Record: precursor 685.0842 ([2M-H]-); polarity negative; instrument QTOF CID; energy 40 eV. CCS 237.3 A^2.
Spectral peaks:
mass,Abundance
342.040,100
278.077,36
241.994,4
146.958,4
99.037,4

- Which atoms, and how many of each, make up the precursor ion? C26H27F2N6O6S4-
- Annotate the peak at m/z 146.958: C4H3O2S2-
- Composition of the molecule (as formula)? C13H14FN3O3S2
- how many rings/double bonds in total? 8
- Annotated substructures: amide, sulfone, thiophene, pyrazole, aryl fluoride
- Canonical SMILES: Cc1[nH]nc(C(=O)NC2CC(C)S(=O)(=O)c3sccc32)c1F
